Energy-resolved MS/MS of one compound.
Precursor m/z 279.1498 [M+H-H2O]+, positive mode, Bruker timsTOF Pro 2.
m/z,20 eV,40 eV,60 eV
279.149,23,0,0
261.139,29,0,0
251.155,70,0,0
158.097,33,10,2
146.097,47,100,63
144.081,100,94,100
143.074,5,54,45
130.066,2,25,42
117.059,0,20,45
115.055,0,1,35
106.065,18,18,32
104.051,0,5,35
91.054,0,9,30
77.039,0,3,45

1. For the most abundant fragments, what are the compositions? 261.139 C18H17N2+, 251.155 C17H19N2+, 158.097 C11H12N+, 146.097 C10H12N+, 144.081 C10H10N+, 143.074 C10H9N+, 130.066 C9H8N+, 117.059 C8H7N+
2. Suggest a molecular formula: C18H20N2O2
3. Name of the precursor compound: 3-{[3-(hydroxymethyl)phenyl]amino}-1-phenylpiperidin-2-one
4. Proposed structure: c1cc(CO)cc(NC2CCCN(c3ccccc3)C2=O)c1
